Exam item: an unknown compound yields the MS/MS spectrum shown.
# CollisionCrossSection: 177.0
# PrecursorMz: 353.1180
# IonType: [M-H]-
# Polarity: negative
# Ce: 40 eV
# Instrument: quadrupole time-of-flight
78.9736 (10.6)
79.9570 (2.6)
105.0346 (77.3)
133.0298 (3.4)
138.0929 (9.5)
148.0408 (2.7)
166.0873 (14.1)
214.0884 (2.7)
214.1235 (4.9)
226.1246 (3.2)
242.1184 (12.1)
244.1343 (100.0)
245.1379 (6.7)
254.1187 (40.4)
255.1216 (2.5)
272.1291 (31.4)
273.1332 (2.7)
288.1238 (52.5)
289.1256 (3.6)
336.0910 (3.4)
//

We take [M-H]-, so the intact neutral weighs 353.1180 + 1.0073 = 354.1253 Da.
91 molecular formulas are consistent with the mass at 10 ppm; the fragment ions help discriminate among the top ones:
C16H22N2O5S +0.9 ppm, 92%
C15H20FN4O3P -1.2 ppm, 79%
C10H23N6O4PS +3.9 ppm, 78%
Result: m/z 79.9570 explained (O3S-, C16H22N2O5S); not explained (C15H20FN4O3P).
Formula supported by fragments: C16H22N2O5S, +0.9 ppm, RDBE 7.
Given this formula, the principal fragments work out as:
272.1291 C16H18NO3-, loss of H3NO2S
254.1187 C16H16NO2-, loss of H5NO3S
244.1343 C15H18NO2-, loss of CH3NO3S
166.0873 C9H12NO2-, loss of C7H9NO3S
105.0346 C7H5O-, loss of C9H16N2O4S
Fragment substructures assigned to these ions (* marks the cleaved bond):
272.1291 *Cc1cccc(C(=O)N2CCCCC2CCC(=O)O)c1
254.1187 *Cc1cccc(C(=O)N2CCCCC2CCC(*)=O)c1
244.1343 *C(=O)CCC1CCCCN1C(=O)c1cccc(*)c1
166.0873 *C(=O)CCC1CCCCN1C(*)=O
The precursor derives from 3-{1-[3-(sulfamoylmethyl)benzoyl]piperidin-2-yl}propanoic acid (C16H22N2O5S), SMILES NS(=O)(=O)Cc1cccc(C(=O)N2CCCCC2CCC(=O)O)c1.
